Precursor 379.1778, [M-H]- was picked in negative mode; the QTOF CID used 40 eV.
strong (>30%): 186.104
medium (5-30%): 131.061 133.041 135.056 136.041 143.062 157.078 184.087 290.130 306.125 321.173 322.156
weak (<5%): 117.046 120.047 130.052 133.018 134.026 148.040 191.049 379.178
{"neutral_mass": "380.1848", "formula": "C21H24N4O3", "fragments": "322.156 C19H20N3O2-; 321.173 C19H21N4O-; 186.104 C11H12N3-", "smiles": "COc1ccc(CN2CCCC2c2nc3ccccc3[nH]2)cc1OCC(N)=O"}
